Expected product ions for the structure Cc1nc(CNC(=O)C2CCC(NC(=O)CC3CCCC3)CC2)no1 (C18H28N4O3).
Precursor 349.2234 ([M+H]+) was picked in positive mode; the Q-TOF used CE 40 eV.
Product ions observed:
81.071 11
83.086 8
114.067 7
126.092 100
221.140 7
222.129 3
239.151 2
Collision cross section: 191.8
